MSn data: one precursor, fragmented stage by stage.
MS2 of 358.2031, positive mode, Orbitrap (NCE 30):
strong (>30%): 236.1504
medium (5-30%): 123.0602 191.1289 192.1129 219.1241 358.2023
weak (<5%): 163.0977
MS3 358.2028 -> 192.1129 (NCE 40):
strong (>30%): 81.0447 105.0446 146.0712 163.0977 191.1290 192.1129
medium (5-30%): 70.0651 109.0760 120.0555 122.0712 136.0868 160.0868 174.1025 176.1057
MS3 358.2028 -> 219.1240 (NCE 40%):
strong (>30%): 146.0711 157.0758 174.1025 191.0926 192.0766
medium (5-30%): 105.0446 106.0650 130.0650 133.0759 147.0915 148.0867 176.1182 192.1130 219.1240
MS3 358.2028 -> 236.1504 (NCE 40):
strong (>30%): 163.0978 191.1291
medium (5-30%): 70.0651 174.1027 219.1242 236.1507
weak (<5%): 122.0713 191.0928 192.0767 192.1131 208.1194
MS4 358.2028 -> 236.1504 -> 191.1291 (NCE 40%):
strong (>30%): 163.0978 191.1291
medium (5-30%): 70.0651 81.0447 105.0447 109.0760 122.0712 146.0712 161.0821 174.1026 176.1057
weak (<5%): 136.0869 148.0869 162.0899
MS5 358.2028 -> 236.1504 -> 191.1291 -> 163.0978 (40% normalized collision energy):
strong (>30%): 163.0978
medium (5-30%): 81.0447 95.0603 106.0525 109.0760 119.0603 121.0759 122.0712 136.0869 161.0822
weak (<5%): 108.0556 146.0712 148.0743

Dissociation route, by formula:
C19H25FN5O+ -(C9H11FN2)-> C10H14N3O+
C19H25FN5O+ -(C8H10FN)-> C11H15N4O+
C19H25FN5O+ -(C8H7F)-> C11H18N5O+ -(CH3NO)-> C10H15N4+ -(C2H4)-> C8H11N4+
- Precursor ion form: [M+H]+
- Assigned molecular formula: C19H24FN5O
- Structure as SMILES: N(C1CCN(c2nc(C(N)=O)nc(C)c2C)C1)C(C)c1ccccc1F
